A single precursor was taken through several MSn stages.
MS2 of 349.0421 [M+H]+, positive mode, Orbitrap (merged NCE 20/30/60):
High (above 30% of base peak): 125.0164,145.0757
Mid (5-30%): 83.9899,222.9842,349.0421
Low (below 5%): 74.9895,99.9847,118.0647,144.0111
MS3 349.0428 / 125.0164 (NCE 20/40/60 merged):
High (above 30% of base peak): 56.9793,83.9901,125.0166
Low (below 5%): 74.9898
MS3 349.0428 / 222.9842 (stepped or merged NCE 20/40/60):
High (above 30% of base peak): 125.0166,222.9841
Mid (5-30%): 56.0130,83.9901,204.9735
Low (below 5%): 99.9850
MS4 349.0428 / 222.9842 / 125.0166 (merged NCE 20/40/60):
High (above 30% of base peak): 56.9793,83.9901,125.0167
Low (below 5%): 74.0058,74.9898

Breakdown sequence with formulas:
C14H13N4O3S2+, minus C9H8N2O3S gives C5H5N2S+
1. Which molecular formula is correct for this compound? C14H12N4O3S2
2. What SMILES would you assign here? Cc1ncc(C(=O)NS(=O)(=O)c2cnn(-c3ccccc3)c2)s1
